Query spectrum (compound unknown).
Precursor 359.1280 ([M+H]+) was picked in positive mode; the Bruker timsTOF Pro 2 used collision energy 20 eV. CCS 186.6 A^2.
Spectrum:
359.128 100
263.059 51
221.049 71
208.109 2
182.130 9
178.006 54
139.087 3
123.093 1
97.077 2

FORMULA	C18H19ClN4O2
SMILES	Cc1n[nH]c(C)c1C1COCCN1C(=O)c1[nH]c2ccccc2c1Cl
